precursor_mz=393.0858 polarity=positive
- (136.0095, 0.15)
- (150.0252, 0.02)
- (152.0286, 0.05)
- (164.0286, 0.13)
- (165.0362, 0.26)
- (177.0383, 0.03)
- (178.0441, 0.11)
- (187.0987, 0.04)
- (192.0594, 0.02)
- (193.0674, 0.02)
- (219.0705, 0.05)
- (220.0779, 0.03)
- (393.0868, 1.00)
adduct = [M+H]+
neutral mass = 392.0777
formula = C17H17FN4O2S2
name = 1-(2-fluoro-5-methylbenzenesulfonyl)-4-{thieno[3,2-d]pyrimidin-4-yl}piperazine
smiles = Cc1ccc(F)c(S(=O)(=O)N2CCN(c3ncnc4ccsc34)CC2)c1
instrument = Bruker timsTOF Pro 2
collision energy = 20/40/60 eV combined
ccs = 186.9
